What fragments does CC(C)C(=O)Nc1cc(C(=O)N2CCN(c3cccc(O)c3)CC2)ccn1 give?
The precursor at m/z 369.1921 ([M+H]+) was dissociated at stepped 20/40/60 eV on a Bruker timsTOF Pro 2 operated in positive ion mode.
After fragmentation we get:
93.045 69 C5H5N2+
95.061 32 C5H7N2+
121.040 212 C6H5N2O+
163.087 39 C9H11N2O+
164.083 47 C8H10N3O+
170.061 23 C11H8NO+
177.103 51 C10H13N2O+
191.082 167 C10H11N2O2+
254.129 36 C15H16N3O+
256.108 41 C14H14N3O2+
282.124 30 C16H16N3O2+
299.151 220 C16H19N4O2+
326.151 35 C18H20N3O3+
351.182 61 C20H23N4O2+
369.193 999 C20H25N4O3+
